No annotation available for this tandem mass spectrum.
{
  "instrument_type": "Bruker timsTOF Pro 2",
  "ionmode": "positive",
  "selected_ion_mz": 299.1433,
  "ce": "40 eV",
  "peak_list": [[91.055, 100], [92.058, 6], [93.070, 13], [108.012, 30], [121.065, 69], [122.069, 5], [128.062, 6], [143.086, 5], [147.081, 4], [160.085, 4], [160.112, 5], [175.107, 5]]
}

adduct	[M+H]+
formula	C14H22N2O3S
smiles	COc1ccccc1CC1CCCN1S(=O)(=O)N(C)C
